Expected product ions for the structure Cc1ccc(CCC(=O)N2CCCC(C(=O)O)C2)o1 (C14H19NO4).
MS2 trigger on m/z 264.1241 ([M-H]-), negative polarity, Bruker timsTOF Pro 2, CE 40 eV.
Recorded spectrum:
93.0333 7 C6H5O-
109.0651 100 C7H9O-
128.0709 38 C6H10NO2-
CCS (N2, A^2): 186.0
